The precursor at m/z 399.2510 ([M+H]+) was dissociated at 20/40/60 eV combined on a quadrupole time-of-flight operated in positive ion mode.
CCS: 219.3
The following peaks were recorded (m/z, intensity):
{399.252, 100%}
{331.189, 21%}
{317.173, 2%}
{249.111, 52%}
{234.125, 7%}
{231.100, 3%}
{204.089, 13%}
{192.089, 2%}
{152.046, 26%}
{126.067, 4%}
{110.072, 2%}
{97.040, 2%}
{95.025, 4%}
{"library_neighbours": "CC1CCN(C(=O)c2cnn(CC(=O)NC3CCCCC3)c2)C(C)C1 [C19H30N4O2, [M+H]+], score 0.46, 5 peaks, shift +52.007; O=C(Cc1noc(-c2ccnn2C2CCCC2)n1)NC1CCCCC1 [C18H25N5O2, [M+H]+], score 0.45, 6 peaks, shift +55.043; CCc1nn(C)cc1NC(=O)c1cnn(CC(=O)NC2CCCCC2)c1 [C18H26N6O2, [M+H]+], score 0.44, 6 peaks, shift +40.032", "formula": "C21H30N6O2", "groups": "amide, pyrazole", "smiles": "Cc1c(NC(=O)c2cnn(CC(=O)NC3CCCCC3)c2)cnn1C1CCCC1", "name": "1-[(cyclohexylcarbamoyl)methyl]-N-(1-cyclopentyl-5-methyl-1H-pyrazol-4-yl)-1H-pyrazole-4-carboxamide"}
